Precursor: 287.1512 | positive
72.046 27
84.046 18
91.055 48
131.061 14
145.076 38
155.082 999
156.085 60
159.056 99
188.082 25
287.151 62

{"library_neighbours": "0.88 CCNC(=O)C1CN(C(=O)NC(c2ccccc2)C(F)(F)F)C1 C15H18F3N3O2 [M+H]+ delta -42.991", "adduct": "[M+H]+", "neutral_mass": "286.1430", "candidate_formulas": "C13H23N2O3P (-2.5 ppm), C15H18N4O2 (+3.3 ppm), C10H24FN2O4P (-6.5 ppm), C14H22O6 (+8.0 ppm); 22 CHNOPSFCl formulas within 10 ppm", "formula": "C15H18N4O2", "precursor_ion": "C15H19N4O2+", "fragments": "159.056 C9H7N2O+, 91.055 C7H7+", "smiles": "CCNC(=O)C1CN(c2nc(-c3ccc(C)cc3)no2)C1", "instrument": "Bruker timsTOF Pro 2", "collision_energy": "20/40/60 eV combined", "ccs": "174.3"}
